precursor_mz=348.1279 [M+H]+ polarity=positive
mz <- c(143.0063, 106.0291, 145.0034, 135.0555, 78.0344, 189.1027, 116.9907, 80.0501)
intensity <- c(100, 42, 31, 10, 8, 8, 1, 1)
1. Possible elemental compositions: C18H19ClFN3O (+1.6 ppm), C8H23Cl2N9S (+9.2 ppm), C10H20F3N5O3S (-9.4 ppm); 68 CHNOPSFCl formulas within 10 ppm
2. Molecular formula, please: C18H19ClFN3O
3. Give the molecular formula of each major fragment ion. 143.0063 C7H5ClF+; 135.0555 C7H7N2O+; 106.0291 C6H4NO+
4. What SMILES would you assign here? O=C(c1ccncc1)N1CCC(NCc2ccc(Cl)c(F)c2)CC1
5. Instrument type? Bruker timsTOF Pro 2
6. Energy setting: 40 eV
7. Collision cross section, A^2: 183.3
